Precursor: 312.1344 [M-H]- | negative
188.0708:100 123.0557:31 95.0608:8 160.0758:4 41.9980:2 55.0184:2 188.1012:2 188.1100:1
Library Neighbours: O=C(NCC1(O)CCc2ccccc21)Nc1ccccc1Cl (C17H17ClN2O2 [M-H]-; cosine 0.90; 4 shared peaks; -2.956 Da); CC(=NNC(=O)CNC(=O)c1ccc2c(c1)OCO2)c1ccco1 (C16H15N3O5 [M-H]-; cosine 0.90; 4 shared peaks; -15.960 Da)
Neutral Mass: 313.1426
Formula: C17H19N3O3
Precursor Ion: C17H18N3O3-
Groups: amide; benzene ring; furan
Smiles: C(CC(=O)NN=C(C)c1ccco1)C(=O)NCc1ccccc1
Instrument: Orbitrap ID-X
Collision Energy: NCE 15/20/60 merged
